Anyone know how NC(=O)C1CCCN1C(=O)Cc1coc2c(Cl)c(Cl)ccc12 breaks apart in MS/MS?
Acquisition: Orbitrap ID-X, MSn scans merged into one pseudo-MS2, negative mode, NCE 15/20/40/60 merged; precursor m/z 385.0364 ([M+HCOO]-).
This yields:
m/z = 41.998 | intensity = 5
m/z = 44.998 | intensity = 64
m/z = 96.045 | intensity = 13
m/z = 113.072 | intensity = 15
m/z = 139.051 | intensity = 5
m/z = 160.957 | intensity = 5
m/z = 168.961 | intensity = 5
m/z = 196.956 | intensity = 18
m/z = 224.951 | intensity = 31
m/z = 239.083 | intensity = 10
m/z = 296.025 | intensity = 17
m/z = 339.031 | intensity = 100
